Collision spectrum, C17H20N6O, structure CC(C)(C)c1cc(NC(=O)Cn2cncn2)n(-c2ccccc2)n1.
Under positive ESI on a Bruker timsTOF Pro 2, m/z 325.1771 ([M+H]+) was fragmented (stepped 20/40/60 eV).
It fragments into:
Tall (above 30% of base peak): [325.178 [C17H21N6O+]]
Medium (5-30%): [145.076 [C9H9N2+], 172.088 [C10H10N3+], 212.119 [C13H14N3+], 228.150 [C14H18N3+], 269.114 [C13H13N6O+]]
Short (below 5%): [112.076, 118.065, 140.071, 160.088 [C9H10N3+], 213.125, 242.129 [C14H16N3O+]]
Ion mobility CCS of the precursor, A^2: 179.7
